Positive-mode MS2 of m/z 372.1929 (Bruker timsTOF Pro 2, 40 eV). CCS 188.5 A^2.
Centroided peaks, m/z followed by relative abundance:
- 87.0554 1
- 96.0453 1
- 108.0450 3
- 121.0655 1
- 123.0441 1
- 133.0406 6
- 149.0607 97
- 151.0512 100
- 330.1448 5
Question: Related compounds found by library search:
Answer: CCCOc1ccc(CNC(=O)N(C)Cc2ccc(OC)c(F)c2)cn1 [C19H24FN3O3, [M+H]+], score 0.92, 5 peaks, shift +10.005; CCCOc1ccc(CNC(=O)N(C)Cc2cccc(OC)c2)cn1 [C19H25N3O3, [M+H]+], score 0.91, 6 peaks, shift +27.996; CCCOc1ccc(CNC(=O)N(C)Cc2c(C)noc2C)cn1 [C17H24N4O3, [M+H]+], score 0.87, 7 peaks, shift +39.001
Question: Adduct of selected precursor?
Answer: [M+H]+
Question: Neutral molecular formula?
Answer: C20H25N3O4
Question: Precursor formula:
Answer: C20H26N3O4+
Question: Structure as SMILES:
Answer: CN(Cc1ccc2c(c1)OCCO2)C(=O)NCc1ccc(OC(C)C)nc1
Question: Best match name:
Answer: 1-[(2,3-dihydro-1,4-benzodioxin-6-yl)methyl]-1-methyl-3-{[6-(propan-2-yloxy)pyridin-3-yl]methyl}urea
